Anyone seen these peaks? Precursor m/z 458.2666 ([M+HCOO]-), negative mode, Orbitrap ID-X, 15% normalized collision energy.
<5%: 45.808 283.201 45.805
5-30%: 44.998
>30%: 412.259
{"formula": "C24H35N3O3", "fragments": "412.259 C24H34N3O3-", "class": "Amino acids, peptides, and analogues", "name": "N-(3-ETHOXYPROPYL)-3-(1H-INDOL-3-YL)-2-[(4-METHYLCYCLOHEXYL)FORMAMIDO]PROPANAMIDE", "smiles": "N(C(=O)C1CCC(C)CC1)C(Cc1c[nH]c2ccccc12)C(=O)NCCCOCC"}
